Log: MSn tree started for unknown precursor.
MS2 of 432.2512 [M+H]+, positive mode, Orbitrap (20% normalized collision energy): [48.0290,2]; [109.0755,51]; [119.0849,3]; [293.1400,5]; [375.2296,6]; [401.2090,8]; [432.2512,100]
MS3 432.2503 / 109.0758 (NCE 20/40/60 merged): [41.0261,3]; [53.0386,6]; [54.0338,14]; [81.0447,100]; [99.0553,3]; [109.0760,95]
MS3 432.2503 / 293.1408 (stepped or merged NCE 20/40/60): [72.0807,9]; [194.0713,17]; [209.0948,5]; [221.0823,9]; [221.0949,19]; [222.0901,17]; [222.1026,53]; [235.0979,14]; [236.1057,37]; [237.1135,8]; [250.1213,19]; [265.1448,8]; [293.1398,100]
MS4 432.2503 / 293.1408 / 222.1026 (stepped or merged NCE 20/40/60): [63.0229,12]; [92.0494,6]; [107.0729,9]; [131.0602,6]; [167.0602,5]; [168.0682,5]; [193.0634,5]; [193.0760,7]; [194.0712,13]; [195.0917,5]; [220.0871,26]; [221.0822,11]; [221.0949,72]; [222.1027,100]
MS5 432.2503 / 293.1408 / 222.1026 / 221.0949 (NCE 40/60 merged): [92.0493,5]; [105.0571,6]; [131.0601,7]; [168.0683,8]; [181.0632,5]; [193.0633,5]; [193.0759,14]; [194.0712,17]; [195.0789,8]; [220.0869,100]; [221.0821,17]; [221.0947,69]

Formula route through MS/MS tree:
C24H30N7O+, minus C18H21N5O gives C6H9N2+
C24H30N7O+, minus C7H13N3 gives C17H17N4O+
FORMULA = C24H29N7O
SMILES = CCN(CC)c1ccc(-c2nc3cc(C(=O)NC)ccc3n2Cc2ccn(CC)n2)cn1
NAME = CBP/p300-IN-3
